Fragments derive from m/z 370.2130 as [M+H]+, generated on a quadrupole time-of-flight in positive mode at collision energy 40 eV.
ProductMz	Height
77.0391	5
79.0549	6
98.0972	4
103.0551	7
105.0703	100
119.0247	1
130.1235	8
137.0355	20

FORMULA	C21H27N3O3
DIAGNOSTIC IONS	77.0391 = phenyl
SMILES	C1CCN(C(=O)Nc2ccc(OCCc3ccccc3)nc2)CC1COC
